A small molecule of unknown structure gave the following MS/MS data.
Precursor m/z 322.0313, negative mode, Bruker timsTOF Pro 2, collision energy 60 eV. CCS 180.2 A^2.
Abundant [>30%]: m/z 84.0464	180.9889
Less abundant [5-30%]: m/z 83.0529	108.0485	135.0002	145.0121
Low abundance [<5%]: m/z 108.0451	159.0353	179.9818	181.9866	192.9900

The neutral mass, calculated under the [M-H]- assumption, is 322.0313 + 1.0073 = 323.0386 Da.
Formula: C15H14ClNO3S, +0.9 ppm, RDBE 9 (one of 89 candidates at 10 ppm).
Fragment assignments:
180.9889 C9H6ClS-, loss of C6H7NO3
145.0121 C9H5S-, loss of C6H8ClNO3
108.0451 C6H6NO-, loss of C9H7ClO2S
84.0464 C4H6NO-, loss of C11H7ClO2S
Parts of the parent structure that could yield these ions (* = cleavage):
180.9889 *c1sc2ccc(Cl)cc2c1C
145.0121 *c1ccc2sc(*)c(C)c2c1
84.0464 *NC(=O)C1(*)CC1
Final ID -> Cc1c(CNC(=O)C2(C(=O)O)CC2)sc2ccc(Cl)cc12 | C15H14ClNO3S
